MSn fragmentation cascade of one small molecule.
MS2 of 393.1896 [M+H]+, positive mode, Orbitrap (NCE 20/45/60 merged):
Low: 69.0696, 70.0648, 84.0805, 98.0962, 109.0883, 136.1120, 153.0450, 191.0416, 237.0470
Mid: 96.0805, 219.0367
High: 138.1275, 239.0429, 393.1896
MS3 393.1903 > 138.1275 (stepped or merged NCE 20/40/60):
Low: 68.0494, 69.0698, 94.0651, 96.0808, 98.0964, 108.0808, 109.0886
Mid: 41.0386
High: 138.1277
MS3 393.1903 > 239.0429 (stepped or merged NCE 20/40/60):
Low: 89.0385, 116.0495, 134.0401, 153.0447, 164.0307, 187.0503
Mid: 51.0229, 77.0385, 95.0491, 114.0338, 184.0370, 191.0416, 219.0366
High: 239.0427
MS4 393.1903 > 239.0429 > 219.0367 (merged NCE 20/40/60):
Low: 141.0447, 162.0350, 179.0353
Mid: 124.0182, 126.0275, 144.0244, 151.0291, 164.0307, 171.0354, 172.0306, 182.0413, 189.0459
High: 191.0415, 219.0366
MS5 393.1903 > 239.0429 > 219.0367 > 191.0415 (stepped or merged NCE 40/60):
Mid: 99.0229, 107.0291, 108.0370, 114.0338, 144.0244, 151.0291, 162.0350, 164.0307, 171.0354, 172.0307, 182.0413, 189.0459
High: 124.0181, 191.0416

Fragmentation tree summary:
C20H24F3N4O+ -(C11H8F3N3O)-> C9H16N+
C20H24F3N4O+ -(C9H18N2)-> C11H6F3N2O+ -(FH)-> C11H5F2N2O+ -(CO)-> C10H5F2N2+
- Which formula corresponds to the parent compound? C20H23F3N4O
- Assigned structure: c1(-n2ncc(C(=O)NCC3CCN(C4CC4)CC3)c2C(F)(F)F)ccccc1
- Compound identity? N-[(1-cyclopropylpiperidin-4-yl)methyl]-1-phenyl-5-(trifluoromethyl)-1H-pyrazole-4-carboxamide
